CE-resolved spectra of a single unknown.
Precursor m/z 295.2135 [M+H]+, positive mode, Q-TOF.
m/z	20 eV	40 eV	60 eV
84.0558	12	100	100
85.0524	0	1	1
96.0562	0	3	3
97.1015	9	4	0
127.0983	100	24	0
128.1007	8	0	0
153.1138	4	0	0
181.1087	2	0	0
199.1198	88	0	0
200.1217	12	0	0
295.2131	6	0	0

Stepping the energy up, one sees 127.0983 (C5H11N4+) lose its lead to 84.0558 (C3H6N3+).
From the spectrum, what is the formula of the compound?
C15H26N4O2
Q: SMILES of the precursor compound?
CC(OC1CCCCCC1)C(=O)N(C)Cc1ncnn1C
